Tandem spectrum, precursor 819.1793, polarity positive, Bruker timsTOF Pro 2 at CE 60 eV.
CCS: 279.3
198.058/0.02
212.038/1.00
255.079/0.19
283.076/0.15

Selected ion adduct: [2M+H]+
Formula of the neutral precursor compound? C18H20ClN3O4S
Key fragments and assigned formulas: 212.038 C9H10NO3S+
Identify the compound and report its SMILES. c1cc(NC(=O)CN(C)C(=O)c2cccc(S(=O)(=O)N(C)C)c2)ccc1Cl
